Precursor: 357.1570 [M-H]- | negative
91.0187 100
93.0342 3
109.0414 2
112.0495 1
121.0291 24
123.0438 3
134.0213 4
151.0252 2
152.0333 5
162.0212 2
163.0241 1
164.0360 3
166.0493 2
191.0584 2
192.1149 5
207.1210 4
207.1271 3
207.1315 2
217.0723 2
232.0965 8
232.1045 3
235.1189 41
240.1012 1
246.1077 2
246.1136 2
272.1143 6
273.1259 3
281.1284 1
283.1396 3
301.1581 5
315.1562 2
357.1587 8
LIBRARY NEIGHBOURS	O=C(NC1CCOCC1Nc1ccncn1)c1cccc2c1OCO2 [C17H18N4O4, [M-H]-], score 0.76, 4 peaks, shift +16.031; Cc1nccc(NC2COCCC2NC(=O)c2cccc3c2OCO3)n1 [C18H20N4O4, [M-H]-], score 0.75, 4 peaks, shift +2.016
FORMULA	C18H22N4O4
PRECURSOR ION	C18H21N4O4-
FRAGMENTS	207.1271 C10H15N4O-; 192.1149 C10H14N3O-; 164.0360 C8H6NO3-; 121.0291 C7H5O2-; 91.0187 C6H3O-
GROUPS	amide, benzene ring
SMILES	[nH]1nc(CC2CCCCC2NC(=O)c2cccc3c2OCO3)n(C)c1=O
INSTRUMENT	Bruker timsTOF Pro 2
COLLISION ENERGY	40 eV
CCS	193.2
